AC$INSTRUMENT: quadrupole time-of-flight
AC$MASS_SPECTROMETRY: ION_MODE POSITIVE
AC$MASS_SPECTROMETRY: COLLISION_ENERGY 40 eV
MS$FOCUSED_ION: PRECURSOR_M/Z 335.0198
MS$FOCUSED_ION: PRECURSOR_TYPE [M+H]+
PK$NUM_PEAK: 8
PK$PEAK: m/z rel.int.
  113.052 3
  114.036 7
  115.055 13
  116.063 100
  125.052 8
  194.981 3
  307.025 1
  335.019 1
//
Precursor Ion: C15H13BrFN2O+
Formula: C15H12BrFN2O
Groups: amide; benzene ring; pyridine; aryl fluoride; aryl bromide
Smiles: n1ccc(NC(=O)C2(c3cccc(Br)c3)CC2)c(F)c1
